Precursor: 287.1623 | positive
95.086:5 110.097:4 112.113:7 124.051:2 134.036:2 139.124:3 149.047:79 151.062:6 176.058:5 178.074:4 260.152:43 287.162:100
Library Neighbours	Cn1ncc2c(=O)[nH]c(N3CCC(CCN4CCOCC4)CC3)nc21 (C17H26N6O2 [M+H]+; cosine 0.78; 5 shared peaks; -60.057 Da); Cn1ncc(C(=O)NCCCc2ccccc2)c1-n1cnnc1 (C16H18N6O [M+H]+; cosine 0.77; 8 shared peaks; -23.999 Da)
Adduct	[M+H]+
Candidate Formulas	C11H19FN6O2 (-1.1 ppm), C14H18N6O (+2.8 ppm), C13H23ClN4O (-3.5 ppm), C8H20F2N6O3 (-5.1 ppm), C16H24F2S (-5.8 ppm); 20 CHNOPSFCl formulas within 10 ppm
Formula	C14H18N6O
Smiles	Cn1ncc(C(=O)N2CC3CCCC3C2)c1-n1cnnc1
Instrument	Bruker timsTOF Pro 2
Collision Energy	stepped 20/40/60 eV
Ccs	171.2
